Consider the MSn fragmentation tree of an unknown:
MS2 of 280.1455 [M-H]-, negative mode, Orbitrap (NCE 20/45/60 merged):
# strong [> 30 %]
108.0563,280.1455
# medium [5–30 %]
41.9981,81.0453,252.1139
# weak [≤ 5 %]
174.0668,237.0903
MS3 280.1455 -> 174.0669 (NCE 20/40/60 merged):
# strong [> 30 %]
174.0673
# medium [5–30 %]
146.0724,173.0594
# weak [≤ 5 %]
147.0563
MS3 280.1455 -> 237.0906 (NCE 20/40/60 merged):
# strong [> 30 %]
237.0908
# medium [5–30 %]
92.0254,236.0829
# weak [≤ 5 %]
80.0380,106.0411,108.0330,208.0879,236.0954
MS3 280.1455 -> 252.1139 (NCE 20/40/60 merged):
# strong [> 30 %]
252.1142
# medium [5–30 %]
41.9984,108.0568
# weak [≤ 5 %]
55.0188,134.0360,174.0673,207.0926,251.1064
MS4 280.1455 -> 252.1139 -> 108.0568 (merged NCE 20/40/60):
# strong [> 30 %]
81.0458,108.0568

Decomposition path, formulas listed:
C17H18N3O- -(C8H10)-> C9H8N3O-
C17H18N3O- -(C3H7)-> C14H11N3O-
C17H18N3O- -(C2H4)-> C15H14N3O- -(C10H8O)-> C5H6N3-
- Neutral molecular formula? C17H19N3O
- Predicted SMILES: Cc1ncc(NC(=O)C2(Cc3ccccc3)CCC2)cn1
